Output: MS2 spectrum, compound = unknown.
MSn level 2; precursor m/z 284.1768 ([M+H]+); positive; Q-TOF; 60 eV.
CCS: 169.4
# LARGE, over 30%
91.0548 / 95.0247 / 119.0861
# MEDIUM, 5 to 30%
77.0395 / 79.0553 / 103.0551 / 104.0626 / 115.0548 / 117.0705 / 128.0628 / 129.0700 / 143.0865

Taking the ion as [M+H]+, the neutral mass is 284.1768 - 1.0073 = 283.1695 Da.
Candidates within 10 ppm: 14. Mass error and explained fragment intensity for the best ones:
C14H22FN3O2 -0.3 ppm, 93%
C15H26NO2P -2.1 ppm, 78%
C17H21N3O +3.7 ppm, 98%
C14H25N3OS -8.2 ppm, 88%
C10H18FN9 +9.2 ppm, 83%
Most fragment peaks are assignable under C17H21N3O, so it is kept (+3.7 ppm, RDBE 9).
Proposed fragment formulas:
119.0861 C9H11+, loss of C8H11N3O
117.0705 C9H9+, loss of C8H13N3O
104.0626 C8H8+, loss of C9H14N3O
95.0247 C4H3N2O+, loss of C13H19N
91.0548 C7H7+, loss of C10H15N3O
Q: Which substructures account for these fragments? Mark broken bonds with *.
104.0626 *c1ccc(C)c(C)c1
95.0247 *C(=O)c1cc[nH]n1
The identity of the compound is Cc1ccc(C2(CNC(=O)c3cc[nH]n3)CCC2)cc1C, formula C17H21N3O.
